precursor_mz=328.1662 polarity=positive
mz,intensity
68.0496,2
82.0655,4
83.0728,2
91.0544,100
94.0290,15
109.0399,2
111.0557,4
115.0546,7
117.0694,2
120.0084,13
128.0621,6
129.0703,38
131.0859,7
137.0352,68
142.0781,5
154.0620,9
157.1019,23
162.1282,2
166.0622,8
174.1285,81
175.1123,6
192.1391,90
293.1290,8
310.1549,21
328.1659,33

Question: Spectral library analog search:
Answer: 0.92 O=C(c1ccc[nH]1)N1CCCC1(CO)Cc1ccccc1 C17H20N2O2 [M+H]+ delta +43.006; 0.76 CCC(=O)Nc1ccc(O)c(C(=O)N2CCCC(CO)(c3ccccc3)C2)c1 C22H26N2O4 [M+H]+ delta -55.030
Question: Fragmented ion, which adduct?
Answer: [M+H]+
Question: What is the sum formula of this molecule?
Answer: C18H21N3O3
Question: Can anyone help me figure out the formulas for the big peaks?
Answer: 192.1391 C12H18NO+; 174.1285 C12H16N+; 137.0352 C6H5N2O2+; 129.0703 C10H9+; 91.0544 C7H7+
Question: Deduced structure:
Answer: C1CCC(CO)(Cc2ccccc2)N1C(=O)c1cc(C(N)=O)c[nH]1
Question: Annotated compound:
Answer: 5-[2-benzyl-2-(hydroxymethyl)pyrrolidine-1-carbonyl]-1H-pyrrole-3-carboxamide
Question: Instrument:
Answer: Bruker timsTOF Pro 2
Question: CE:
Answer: stepped 20/40/60 eV
Question: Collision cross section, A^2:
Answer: 177.7
